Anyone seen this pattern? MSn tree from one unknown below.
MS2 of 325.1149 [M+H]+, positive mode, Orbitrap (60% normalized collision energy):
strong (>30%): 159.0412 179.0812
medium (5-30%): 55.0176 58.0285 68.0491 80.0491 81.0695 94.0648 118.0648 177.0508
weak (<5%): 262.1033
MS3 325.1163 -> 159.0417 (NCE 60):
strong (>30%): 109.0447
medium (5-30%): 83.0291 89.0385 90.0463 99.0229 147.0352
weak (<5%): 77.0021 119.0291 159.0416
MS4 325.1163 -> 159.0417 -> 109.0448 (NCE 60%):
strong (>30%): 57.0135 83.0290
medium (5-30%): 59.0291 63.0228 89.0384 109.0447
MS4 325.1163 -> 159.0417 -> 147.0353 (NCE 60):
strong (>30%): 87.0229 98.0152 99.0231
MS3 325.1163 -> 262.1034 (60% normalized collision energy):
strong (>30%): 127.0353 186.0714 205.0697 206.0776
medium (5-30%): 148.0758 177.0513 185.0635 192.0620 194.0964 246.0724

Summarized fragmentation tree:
C16H16F3N2O2+ -(C8H10N2O2)-> C8H6F3+ -(CF2)-> C7H6F+
C16H16F3N2O2+ -(CH2FNO)-> C15H14F2NO+
FORMULA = C16H15F3N2O2
SMILES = CN1C(=O)NC(c2cccc(C(F)(F)F)c2)C2=C1CCCC2=O
NAME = 1-methyl-4-[3-(trifluoromethyl)phenyl]-4,6,7,8-tetrahydroquinazoline-2,5(1H,3H)-dione
